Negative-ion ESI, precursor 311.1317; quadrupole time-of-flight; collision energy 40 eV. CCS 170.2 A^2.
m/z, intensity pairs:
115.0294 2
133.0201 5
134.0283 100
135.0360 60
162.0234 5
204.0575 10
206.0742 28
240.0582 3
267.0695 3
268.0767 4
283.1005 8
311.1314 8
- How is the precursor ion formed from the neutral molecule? [M-H]-
- Neutral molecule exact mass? 312.1386
- Annotated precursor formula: C17H16FN4O-
- Assign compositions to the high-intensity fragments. 283.1005 C15H12FN4O-; 268.0767 C14H9FN4O-; 206.0742 C10H9FN3O-; 204.0575 C10H7FN3O-; 162.0234 C8H3FN2O-; 135.0360 C7H4FN2-; 134.0283 C7H3FN2-; 133.0201 C7H2FN2-
- Which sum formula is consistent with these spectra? C17H17FN4O
- SMILES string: c1(C(=O)N(CC)C(C)c2cccnc2)cc(F)cc2[nH]cnc12
- Compound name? N-ethyl-6-fluoro-N-[1-(pyridin-3-yl)ethyl]-1H-1,3-benzodiazole-4-carboxamide
